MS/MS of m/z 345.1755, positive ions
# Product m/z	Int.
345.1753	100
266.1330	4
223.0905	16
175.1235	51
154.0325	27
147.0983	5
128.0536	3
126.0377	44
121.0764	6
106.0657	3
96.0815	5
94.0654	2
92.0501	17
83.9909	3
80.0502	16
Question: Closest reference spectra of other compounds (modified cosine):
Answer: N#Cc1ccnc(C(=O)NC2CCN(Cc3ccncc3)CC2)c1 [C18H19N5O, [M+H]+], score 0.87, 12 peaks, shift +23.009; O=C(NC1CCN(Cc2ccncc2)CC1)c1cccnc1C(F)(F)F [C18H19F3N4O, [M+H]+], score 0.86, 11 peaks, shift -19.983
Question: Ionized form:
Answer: [M+H]+
Question: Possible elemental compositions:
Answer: C12H23F3N4O4 (+3.1 ppm), C18H24N4OS (+3.3 ppm), C14H24N4O6 (-4.0 ppm), C22H26ClF (-7.2 ppm), C15H30F2O2S2 (+7.8 ppm); 49 CHNOPSFCl formulas within 10 ppm
Question: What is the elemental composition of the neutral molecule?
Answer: C18H24N4OS
Question: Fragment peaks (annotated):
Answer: 175.1235 C11H15N2+, 154.0325 C7H8NOS+, 126.0377 C6H8NS+
Question: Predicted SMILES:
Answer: CCCc1ncc(C(=O)NC2CCN(Cc3ccncc3)CC2)s1
Question: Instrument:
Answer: Bruker timsTOF Pro 2
Question: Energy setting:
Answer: 20/40/60 eV combined
Question: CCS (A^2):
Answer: 189.7
